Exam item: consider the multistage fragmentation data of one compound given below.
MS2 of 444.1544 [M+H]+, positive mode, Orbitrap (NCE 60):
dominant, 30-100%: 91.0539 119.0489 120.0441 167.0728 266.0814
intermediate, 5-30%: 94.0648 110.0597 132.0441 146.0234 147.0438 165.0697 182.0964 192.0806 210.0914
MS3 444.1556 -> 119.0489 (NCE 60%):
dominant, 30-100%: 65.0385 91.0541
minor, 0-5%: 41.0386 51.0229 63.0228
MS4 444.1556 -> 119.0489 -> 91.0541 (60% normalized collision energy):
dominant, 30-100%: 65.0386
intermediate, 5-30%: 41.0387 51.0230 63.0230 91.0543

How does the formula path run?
C25H22N3O5+ -(C17H15N3O4)-> C8H7O+ -(CO)-> C7H7+
Question: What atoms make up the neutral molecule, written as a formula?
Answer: C25H21N3O5
Question: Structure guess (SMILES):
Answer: CC1Oc2ccc(NC(=O)c3cccc(NC(=O)C4Cc5ccccc5O4)c3)cc2NC1=O
